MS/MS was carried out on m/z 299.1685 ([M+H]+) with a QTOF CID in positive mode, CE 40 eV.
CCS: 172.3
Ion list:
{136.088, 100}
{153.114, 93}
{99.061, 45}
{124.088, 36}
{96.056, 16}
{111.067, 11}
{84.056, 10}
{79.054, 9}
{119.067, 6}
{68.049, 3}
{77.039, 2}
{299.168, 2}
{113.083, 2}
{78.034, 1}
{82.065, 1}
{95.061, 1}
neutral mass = 298.1605
precursor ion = C14H21F2N4O+
fragments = 99.061 C6H8F+, 84.056 C3H6N3+, 79.054 C6H7+
formula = C14H20F2N4O
rdbe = 6
groups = amide
smiles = Cc1nnc(CNC(=O)C2CCC(F)(F)CC2)n1C1CC1
